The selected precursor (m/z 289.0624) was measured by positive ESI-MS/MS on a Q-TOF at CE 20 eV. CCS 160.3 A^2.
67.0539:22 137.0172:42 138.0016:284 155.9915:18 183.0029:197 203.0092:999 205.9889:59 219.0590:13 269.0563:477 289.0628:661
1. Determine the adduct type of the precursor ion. [M+H]+
2. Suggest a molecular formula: C12H11F3N2OS
3. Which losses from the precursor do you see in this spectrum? FH (hydrogen fluoride) to 269.0563
4. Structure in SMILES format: O=C(NC1CC=CC1)c1cccnc1SC(F)(F)F
